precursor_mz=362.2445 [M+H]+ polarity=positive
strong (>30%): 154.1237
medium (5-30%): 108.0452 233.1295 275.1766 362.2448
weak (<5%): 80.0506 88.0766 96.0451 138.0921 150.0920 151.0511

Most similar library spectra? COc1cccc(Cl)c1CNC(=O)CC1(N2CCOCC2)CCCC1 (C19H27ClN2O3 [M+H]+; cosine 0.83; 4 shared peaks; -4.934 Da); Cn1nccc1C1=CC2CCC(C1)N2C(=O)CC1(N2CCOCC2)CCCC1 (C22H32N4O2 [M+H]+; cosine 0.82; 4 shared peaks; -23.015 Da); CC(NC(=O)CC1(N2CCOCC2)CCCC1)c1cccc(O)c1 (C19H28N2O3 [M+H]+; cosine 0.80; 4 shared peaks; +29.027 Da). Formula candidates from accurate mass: C13H31N9OS (0.0 ppm), C20H31N3O3 (+1.9 ppm), C18H36NO4P (-2.7 ppm); 20 CHNOPSFCl formulas within 10 ppm. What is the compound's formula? C20H31N3O3. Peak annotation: 275.1766 C16H23N2O2+, 233.1295 C13H17N2O2+, 154.1237 C9H16NO+, 108.0452 C6H6NO+. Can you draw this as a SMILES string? CC(C)Oc1ccc(CNC(=O)CC2(N3CCOCC3)CCCC2)cn1. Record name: 2-[1-(morpholin-4-yl)cyclopentyl]-N-{[6-(propan-2-yloxy)pyridin-3-yl]methyl}acetamide. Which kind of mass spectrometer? Bruker timsTOF Pro 2. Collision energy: stepped 20/40/60 eV. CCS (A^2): 197.5.
